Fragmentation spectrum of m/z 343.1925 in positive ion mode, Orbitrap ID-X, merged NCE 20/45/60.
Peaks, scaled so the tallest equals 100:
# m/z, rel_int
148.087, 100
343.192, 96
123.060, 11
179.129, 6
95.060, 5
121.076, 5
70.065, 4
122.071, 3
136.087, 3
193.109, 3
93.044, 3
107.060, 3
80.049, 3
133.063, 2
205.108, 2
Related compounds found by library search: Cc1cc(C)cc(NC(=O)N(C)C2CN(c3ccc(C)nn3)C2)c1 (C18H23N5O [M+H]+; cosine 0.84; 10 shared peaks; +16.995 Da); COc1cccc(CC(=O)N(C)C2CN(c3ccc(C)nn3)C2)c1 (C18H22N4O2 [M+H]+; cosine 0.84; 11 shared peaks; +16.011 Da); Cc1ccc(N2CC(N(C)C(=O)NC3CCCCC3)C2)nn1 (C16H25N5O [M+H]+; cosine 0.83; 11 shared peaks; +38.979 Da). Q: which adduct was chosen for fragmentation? [M+H]+. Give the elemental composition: C19H23FN4O. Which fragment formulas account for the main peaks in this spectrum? 179.129 C9H15N4+; 148.087 C8H10N3+; 136.087 C7H10N3+; 123.060 C8H8F+; 122.071 C6H8N3+; 121.076 C7H9N2+; 95.060 C5H7N2+; 70.065 C4H8N+. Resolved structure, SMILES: Cc1ccc(N2CC(N(C)C(=O)CCc3ccc(F)c(C)c3)C2)nn1.
